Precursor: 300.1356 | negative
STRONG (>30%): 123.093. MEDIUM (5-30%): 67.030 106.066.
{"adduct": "[M-H]-", "formula": "C16H19N3O3", "precursor_ion": "C16H18N3O3-", "fragments": "123.093 C7H11N2-; 106.066 C7H8N-; 67.030 C3H3N2-", "rdbe": "9", "groups": "carboxylic acid, amide, benzene ring, pyrazole", "smiles": "c1ccc(NC(=O)c2cnn(CC(C)C)c2)c(CC(=O)O)c1", "instrument": "Bruker timsTOF Pro 2", "collision_energy": "40 eV", "ccs": "177.2"}
